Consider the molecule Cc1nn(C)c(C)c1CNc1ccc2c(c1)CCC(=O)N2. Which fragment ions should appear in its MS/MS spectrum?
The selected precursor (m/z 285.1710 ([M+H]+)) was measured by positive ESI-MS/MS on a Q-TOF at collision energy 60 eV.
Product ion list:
67.042 (11), 68.049 (11), 81.058 (8), 82.065 (100), 94.065 (43), 96.082 (24), 108.069 (14), 109.079 (12), 116.050 (19), 123.091 (27), 143.063 (8)
